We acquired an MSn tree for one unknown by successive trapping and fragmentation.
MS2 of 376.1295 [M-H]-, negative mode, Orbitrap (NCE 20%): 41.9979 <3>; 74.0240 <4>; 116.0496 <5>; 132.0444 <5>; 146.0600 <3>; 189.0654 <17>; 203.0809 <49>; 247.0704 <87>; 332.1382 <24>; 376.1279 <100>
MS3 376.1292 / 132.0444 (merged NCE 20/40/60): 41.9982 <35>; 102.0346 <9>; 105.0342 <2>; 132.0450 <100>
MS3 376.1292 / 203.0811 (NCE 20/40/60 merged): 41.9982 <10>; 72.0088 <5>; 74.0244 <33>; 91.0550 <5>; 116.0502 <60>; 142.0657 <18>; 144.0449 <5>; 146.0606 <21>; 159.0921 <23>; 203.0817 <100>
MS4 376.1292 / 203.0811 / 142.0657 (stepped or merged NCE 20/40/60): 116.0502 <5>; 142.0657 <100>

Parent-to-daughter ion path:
C21H18N3O4-, minus C13H12N2O3 gives C8H6NO-
C21H18N3O4-, minus C10H7NO2 gives C11H11N2O2-, minus CH3NO2 gives C10H8N-
Which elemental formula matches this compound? C21H19N3O4
Compound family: Amino acids, peptides, and analogues
What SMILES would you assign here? O=C(CN1Cc2ccccc2C1=O)NC(Cc1c[nH]c2ccccc12)C(=O)O
